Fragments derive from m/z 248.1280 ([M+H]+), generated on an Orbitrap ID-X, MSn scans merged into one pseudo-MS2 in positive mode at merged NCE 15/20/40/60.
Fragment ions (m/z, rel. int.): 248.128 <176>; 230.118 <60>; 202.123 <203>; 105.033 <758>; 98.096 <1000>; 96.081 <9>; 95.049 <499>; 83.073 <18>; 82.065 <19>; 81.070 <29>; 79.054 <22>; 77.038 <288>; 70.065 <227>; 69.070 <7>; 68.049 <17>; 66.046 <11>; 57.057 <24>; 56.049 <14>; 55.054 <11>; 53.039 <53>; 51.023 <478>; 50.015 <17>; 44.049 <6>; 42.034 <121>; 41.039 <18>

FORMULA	C14H17NO3
GROUPS	carboxylic acid; amide; benzene ring; piperidine
SMILES	CC1(C(=O)O)CCCCN1C(=O)c1ccccc1
